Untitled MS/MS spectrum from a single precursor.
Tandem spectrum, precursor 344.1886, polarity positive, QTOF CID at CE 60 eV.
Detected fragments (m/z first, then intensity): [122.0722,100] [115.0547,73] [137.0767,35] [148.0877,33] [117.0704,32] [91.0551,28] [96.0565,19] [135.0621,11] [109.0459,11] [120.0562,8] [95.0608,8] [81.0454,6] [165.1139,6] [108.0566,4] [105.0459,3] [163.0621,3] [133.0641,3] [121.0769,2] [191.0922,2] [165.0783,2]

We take [M+H]+, so the intact neutral weighs 344.1886 - 1.0073 = 343.1813 Da.
Considering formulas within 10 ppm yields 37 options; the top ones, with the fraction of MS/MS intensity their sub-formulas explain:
C18H22FN5O +1.4 ppm, 100%
C15H23F2N5O2 -1.9 ppm, 100%
C16H27FN3O2P -3.4 ppm, 98%
C15H26FN5OS -8.4 ppm, 100%
No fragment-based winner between C18H22FN5O and C15H23F2N5O2; C18H22FN5O is assigned (+1.4 ppm, RDBE 10).
Subformula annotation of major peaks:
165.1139 C8H13N4+, loss of C10H10FNO
137.0767 C9H10F+, loss of C9H13N5O
135.0621 C9H8F+, loss of C9H15N5O
117.0704 C9H9+, loss of C9H14FN5O
115.0547 C9H7+, loss of C9H16FN5O
109.0459 C7H6F+, loss of C11H17N5O; fluorobenzyl
95.0608 C5H7N2+, loss of C13H16FN3O
Explained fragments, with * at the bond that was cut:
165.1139 *N1CCN(c2cccnn2)CC1
137.0767 *C(C)c1ccc(C)c(F)c1
135.0621 *C(C)c1ccc(C)c(F)c1
117.0704 *c1cc(C(*)C)ccc1C
Best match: N-[(1R)-1-(3-fluoro-4-methylphenyl)ethyl]-4-(pyridazin-3-yl)piperazine-1-carboxamide (C18H22FN5O), SMILES Cc1ccc(C(C)NC(=O)N2CCN(c3cccnn3)CC2)cc1F
